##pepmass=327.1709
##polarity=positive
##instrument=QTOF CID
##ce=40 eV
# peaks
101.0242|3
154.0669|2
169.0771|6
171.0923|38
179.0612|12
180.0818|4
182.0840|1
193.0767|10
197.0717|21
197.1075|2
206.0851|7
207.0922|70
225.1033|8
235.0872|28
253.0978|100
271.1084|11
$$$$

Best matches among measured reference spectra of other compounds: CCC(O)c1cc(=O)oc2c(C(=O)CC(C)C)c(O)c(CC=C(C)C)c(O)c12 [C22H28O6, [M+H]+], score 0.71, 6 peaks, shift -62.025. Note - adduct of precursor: [M+H]+. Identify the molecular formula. C19H22N2O3. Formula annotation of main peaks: 253.0978 C15H13N2O2+, 207.0922 C14H11N2+, 171.0923 C11H11N2+. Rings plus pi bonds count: 10. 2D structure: CC(C)(C)OC(=O)CCC(=O)Nc1ccccc1-c1ccncc1.
